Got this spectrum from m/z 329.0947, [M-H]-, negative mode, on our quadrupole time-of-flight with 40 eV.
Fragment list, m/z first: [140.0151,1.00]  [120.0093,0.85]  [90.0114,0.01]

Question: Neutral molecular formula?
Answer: C17H15FN2O4
Question: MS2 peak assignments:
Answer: 140.0151 C6H3FNO2-; 120.0093 C6H2NO2-
Question: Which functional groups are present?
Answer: amide, nitro, benzene ring, aryl fluoride
Question: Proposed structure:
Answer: O=C(NCCc1ccc2c(c1)CCO2)c1ccc([N+](=O)[O-])cc1F
